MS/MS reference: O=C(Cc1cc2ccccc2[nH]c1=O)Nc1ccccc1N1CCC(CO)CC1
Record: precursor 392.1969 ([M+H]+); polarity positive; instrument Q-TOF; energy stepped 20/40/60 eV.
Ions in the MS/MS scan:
128.0501 | 2.0 "C9H6N+"; 130.0655 | 22.3 "C9H8N+"; 158.0607 | 100.0 "C10H8NO+"; 186.0552 | 18.6 "C11H8NO2+"; 205.1339 | 3.2 "C12H17N2O+"; 207.1496 | 29.7 "C12H19N2O+"; 392.1980 | 55.8 "C23H26N3O3+"
